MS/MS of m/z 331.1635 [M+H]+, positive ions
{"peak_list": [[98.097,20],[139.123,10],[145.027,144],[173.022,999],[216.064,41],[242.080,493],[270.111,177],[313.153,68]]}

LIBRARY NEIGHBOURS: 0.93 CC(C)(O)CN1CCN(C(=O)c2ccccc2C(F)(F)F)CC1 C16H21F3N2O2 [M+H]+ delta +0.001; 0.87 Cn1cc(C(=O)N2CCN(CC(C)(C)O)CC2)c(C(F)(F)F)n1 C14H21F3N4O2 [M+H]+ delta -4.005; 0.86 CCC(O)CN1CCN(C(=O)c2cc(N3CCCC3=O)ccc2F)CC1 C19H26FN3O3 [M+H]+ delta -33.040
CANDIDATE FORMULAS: C17H25F2O2P (+0.6 ppm), C16H21F3N2O2 (+2.2 ppm), C15H26ClF3O2 (-3.4 ppm), C11H28ClN4O3P (-7.7 ppm), C15H27N2O2PS (+9.5 ppm); 44 CHNOPSFCl formulas within 10 ppm
FORMULA: C16H21F3N2O2
FRAGMENTS: 270.111 C14H15F3NO+; 242.080 C12H11F3NO+; 173.022 C8H4F3O+
GROUPS: amide; alcohol; tertiary amine; benzene ring; piperazine; trifluoromethyl
SMILES: CC(C)(O)CN1CCN(C(=O)c2ccc(C(F)(F)F)cc2)CC1
INSTRUMENT: Bruker timsTOF Pro 2
COLLISION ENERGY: 40 eV
CCS: 180.8
